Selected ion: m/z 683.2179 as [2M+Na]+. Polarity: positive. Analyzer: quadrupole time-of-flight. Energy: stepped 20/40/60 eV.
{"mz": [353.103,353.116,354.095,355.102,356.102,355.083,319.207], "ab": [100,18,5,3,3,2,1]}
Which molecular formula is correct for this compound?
C16H18N4O2S
The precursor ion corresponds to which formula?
C32H36N8NaO4S2+
